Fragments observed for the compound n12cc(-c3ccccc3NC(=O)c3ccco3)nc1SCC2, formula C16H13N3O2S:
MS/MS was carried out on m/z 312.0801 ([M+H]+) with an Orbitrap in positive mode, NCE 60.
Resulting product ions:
95.0125 999
208.0632 85
238.0436 291
244.0541 64
265.0670 126
266.0385 158
266.0747 112
294.0701 158
